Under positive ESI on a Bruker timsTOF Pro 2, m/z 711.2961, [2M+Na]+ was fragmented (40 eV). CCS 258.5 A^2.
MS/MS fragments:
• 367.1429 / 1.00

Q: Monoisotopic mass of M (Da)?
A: 344.1525
Q: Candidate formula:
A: C22H20N2O2
